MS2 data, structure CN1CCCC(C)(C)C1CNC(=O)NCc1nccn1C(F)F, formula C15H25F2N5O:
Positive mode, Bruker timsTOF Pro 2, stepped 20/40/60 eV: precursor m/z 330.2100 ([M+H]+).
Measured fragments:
- big peaks [above 30% of base peak]: 183.1496 [C10H19N2O+]
- mid-size peaks [5-30%]: 131.0421 [C5H5F2N2+]; 140.1438 [C9H18N+]; 157.1703 [C9H21N2+]; 330.2107 [C15H26F2N5O+]
- small peaks [below 5%]: 81.0455; 109.1018 [C8H13+]; 174.0476 [C6H6F2N3O+]
Collision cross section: 174.9
